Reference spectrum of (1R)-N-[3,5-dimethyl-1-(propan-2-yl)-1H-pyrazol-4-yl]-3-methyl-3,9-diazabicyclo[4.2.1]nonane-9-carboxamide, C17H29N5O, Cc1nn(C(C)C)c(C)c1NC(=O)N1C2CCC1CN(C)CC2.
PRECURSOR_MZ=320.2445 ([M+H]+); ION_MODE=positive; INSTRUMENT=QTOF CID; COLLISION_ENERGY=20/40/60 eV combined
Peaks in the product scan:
strong (>30%): 139.0871 [C7H11N2O+] 167.1184 [C9H15N2O+] 320.2449 [C17H30N5O+]
medium (5-30%): 81.0699 [C6H9+] 82.0661 [C5H8N+] 138.0665 [C6H8N3O+] 141.1391 [C8H17N2+] 180.1135 [C9H14N3O+]
Ion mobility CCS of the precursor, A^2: 178.9
